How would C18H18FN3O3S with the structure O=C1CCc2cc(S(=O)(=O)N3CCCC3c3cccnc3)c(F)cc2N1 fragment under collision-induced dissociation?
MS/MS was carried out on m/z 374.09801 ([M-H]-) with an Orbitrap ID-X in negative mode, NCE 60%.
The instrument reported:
134.04047 [13], 147.03183 [2], 148.03961 [6], 162.03536 [3], 163.04311 [100], 164.05089 [4], 166.03012 [9], 179.03796 [17]
